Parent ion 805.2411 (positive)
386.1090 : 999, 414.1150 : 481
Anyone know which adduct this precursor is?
[2M+Na]+
Which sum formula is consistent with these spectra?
C18H16F3N5O2
Instrument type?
Bruker timsTOF Pro 2
Which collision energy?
40 eV
CCS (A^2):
262.1
